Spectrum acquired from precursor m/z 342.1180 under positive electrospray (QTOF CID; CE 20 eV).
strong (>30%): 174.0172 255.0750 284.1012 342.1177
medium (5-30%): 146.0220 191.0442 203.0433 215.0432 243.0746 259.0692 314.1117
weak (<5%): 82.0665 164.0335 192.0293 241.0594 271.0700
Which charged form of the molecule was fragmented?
[M+H]+
Formula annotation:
C14H14F3N5O2
Give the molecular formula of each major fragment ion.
255.0750 C12H10F3N2O+, 243.0746 C11H10F3N2O+, 203.0433 C8H6F3N2O+, 191.0442 C7H6F3N2O+, 174.0172 C7H3F3NO+
What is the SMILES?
O=C(c1ccc(C(F)(F)F)cn1)N1CCC(O)(Cn2ccnn2)C1
